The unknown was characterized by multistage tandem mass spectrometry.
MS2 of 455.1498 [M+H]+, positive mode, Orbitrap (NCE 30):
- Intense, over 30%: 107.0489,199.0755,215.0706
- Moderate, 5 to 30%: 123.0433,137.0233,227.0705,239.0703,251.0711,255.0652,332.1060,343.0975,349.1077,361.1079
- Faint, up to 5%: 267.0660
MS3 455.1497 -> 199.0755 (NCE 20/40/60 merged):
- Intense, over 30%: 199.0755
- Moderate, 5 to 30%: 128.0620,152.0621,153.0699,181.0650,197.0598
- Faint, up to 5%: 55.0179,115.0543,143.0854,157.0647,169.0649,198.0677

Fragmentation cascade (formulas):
C28H23O6+ -(C15H12O4)-> C13H11O2+
1. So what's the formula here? C28H22O6
2. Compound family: 2-arylbenzofuran flavonoids
3. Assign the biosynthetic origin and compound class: Shikimates and Phenylpropanoids / Stilbenoids
4. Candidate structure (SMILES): Oc1ccc(C=Cc2cc(O)cc3c2C(c2cc(O)cc(O)c2)C(c2ccc(O)cc2)O3)cc1
5. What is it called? Epsilon-viniferin
